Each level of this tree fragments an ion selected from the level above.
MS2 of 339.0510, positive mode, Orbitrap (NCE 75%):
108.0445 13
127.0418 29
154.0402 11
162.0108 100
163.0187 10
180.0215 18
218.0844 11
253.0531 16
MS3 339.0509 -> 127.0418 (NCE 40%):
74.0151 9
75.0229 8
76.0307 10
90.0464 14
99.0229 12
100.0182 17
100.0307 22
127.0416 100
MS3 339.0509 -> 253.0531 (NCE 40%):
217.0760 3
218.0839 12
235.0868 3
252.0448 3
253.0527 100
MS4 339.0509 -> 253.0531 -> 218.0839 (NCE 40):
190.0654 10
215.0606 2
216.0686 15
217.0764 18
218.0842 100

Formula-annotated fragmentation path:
C16H11ClF3N2O+ -(C7H6ClF3NO)-> C9H5N+
C16H11ClF3N2O+ -(CHF3O)-> C15H10ClN2+ -(Cl)-> C15H10N2+
Question: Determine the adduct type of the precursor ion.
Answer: [M+H]+
Question: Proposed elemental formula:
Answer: C16H10ClF3N2O
Question: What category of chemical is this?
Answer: Aminoquinolines and derivatives
Question: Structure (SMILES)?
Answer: FC(F)(F)Oc1ccc(Nc2ccc3cccc(Cl)c3n2)cc1
